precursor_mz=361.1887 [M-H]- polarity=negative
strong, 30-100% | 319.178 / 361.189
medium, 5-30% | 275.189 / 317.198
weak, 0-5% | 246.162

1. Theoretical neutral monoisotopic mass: 362.1954
2. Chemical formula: C18H26N4O4
3. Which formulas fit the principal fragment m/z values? 319.178 C16H23N4O3-; 317.198 C17H25N4O2-; 275.189 C15H23N4O-; 246.162 C14H20N3O-
4. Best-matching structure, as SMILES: CC(=O)N(CC(=O)O)C1CCCN(C(=O)c2ccc(N(C)C)nc2)CC1
5. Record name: 2-(N-{1-[6-(dimethylamino)pyridine-3-carbonyl]azepan-4-yl}acetamido)acetic acid
6. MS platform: Bruker timsTOF Pro 2
7. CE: 20 eV
8. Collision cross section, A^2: 190.0
